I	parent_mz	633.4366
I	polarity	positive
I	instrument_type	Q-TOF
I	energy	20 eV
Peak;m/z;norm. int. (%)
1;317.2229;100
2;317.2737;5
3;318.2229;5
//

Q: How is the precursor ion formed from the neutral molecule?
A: [2M+H]+
Q: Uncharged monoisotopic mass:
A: 316.2151
Q: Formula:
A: C19H28N2O2
Q: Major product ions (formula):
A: 317.2229 C19H29N2O2+
